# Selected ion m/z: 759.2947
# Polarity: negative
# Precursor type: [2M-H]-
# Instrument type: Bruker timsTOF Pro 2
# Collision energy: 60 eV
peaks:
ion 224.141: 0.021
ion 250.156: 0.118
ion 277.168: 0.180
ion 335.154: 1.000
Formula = C17H24N4O4S
Smiles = CC(NC(=O)C1CCCN(C(=O)N2CCCC2)C1)c1ncc(C(=O)O)s1
